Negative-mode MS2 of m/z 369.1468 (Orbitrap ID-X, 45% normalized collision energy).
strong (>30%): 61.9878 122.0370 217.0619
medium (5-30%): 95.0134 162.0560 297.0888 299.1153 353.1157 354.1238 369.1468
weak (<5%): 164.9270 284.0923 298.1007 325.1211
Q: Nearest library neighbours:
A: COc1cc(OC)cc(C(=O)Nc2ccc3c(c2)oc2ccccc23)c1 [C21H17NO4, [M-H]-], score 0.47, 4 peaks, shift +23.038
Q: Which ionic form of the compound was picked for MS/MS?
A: [M-H]-
Q: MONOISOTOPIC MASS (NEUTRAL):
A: 370.1529
Q: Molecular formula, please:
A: C20H22N2O5
Q: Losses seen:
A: CH3 (a methyl radical) to 354.1238
Q: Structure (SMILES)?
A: C1CCC(=O)N1c1ccc(NC(=O)c2cc(OC)cc(OC)c2)cc1OC
